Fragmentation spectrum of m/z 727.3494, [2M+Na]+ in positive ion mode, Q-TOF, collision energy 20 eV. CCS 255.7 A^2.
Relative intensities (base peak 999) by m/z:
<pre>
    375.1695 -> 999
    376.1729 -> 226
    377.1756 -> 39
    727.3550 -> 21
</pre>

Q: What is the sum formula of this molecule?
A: C18H25FN2O4
Q: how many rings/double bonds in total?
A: 7
